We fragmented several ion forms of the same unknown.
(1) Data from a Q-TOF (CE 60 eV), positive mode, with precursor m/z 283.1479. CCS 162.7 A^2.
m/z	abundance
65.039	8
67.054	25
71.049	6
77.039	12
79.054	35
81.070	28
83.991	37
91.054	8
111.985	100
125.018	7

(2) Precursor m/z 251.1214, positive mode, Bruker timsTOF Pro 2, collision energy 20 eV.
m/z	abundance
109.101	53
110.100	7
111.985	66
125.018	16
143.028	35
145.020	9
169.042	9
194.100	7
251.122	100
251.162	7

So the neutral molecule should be 282.1406 from 283.1479 as [M+H]+, 282.1403 from 251.1214 as [M+H-CH3OH]+.
What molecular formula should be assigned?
C14H22N2O2S
Major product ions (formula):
from the [M+H]+ precursor, 111.985 C4H2NOS+, 83.991 C3H2NS+, 81.070 C6H9+, 79.054 C6H7+, 67.054 C5H7+
Resolved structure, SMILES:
CCC1(CC)C(OC)CC1N(C)C(=O)c1cscn1
